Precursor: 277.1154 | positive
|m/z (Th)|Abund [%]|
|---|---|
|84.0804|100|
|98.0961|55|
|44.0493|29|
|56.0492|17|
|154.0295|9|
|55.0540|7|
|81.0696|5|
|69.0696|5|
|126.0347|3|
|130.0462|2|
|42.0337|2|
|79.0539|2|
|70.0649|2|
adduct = [M+H]+
formula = C12H15F3N2O2
diagnostic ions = 84.0804 = tetrahydropyridinium (piperidine type)
smiles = O=C(O)c1cn(CC2CCCCN2)cc1C(F)(F)F
instrument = Orbitrap ID-X
collision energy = NCE 60
